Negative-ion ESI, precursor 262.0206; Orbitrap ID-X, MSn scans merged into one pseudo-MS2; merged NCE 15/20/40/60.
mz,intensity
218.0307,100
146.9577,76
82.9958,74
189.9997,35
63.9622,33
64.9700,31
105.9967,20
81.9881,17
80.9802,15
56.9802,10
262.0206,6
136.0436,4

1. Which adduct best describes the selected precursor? [M-H]-
2. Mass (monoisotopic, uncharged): 263.0286
3. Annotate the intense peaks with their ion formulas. 218.0307 C8H12NO2S2-; 189.9997 C6H8NO2S2-; 146.9577 C4H3O2S2-; 105.9967 C2H4NO2S-; 82.9958 C4H3S-; 81.9881 C4H2S-; 64.9700 HO2S-; 63.9622 O2S-
4. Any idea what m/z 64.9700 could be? HO2S-
5. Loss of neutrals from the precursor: CO2 (carbon dioxide) to 218.0307
6. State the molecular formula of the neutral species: C9H13NO4S2
7. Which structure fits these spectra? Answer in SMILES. CCN(CC)S(=O)(=O)c1csc(C(=O)O)c1
